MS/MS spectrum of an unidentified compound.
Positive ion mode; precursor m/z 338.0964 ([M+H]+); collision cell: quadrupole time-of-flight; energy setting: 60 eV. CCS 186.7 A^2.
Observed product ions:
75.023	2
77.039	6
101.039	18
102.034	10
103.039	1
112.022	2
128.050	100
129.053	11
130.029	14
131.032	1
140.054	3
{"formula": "C18H15N3O2S", "name": "4-{2-[(2-oxo-2,3,4,5,6,7-hexahydro-1,3-benzothiazol-3-yl)methyl]-1,3-oxazol-5-yl}benzonitrile", "smiles": "N#Cc1ccc(-c2cnc(Cn3c4c(sc3=O)CCCC4)o2)cc1"}
